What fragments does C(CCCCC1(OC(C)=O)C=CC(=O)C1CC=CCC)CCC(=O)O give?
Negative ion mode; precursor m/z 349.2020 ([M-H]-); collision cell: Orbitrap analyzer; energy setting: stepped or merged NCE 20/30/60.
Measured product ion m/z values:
349.2001 19
331.1897 20
307.1901 20
305.2107 100
289.1797 64
287.2006 7
271.1690 4
263.2004 8
261.2212 13
245.1901 19
191.1437 22
187.0973 5
179.1439 22
165.1280 3
163.1127 12
59.0136 21
